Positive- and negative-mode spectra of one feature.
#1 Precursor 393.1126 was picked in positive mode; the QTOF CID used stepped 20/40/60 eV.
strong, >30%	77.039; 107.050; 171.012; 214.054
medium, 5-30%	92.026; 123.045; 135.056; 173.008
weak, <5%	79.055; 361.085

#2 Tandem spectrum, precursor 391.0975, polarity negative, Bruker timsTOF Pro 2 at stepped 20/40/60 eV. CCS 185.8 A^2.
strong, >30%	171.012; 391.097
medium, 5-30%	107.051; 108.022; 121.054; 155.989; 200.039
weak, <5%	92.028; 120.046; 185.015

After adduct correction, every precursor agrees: 392.1053 from 393.1126 as [M+H]+, 392.1048 from 391.0975 as [M-H]-.
Formula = C18H20N2O6S
Fragments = from the [M-H]- precursor, 200.039 C8H10NO3S-, 171.012 C7H7O3S-, 155.989 C6H4O3S-, 121.054 C7H7NO-, 107.051 C7H7O-
Smiles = COC(=O)c1ccc(NC(=O)CN(C)S(=O)(=O)c2ccc(OC)cc2)cc1
